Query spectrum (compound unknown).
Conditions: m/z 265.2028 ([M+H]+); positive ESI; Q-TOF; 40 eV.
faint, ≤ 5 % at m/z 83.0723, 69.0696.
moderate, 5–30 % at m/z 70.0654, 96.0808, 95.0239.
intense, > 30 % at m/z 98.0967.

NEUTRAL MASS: 264.1950
FRAGMENTS: 98.0967 C6H12N+, 96.0808 C6H10N+, 70.0654 C4H8N+
FORMULA: C14H24N4O
RDBE: 5
NAME: N-(1-methylpiperidin-4-yl)-N-(2-methylpropyl)-1H-pyrazole-3-carboxamide
SMILES: CC(C)CN(C(=O)c1cc[nH]n1)C1CCN(C)CC1
